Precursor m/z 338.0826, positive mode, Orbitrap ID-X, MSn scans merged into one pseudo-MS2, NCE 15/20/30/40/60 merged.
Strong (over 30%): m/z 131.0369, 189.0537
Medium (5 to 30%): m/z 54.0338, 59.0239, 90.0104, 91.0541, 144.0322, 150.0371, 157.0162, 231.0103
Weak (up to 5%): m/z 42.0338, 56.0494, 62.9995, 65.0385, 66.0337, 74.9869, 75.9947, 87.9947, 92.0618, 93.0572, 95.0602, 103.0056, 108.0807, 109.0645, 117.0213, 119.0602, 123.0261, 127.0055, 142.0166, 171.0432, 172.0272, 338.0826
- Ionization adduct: [M+H]+
- Neutral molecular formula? C14H16ClN5OS
- Best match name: 2-[(4-chloro-1,3-dimethyl-1H-pyrazol-5-yl)carbonyl]-N-(4-methylphenyl)hydrazinecarbothioamide
- Identify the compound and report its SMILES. Cc1ccc(NC(=S)NNC(=O)c2c(Cl)c(C)nn2C)cc1
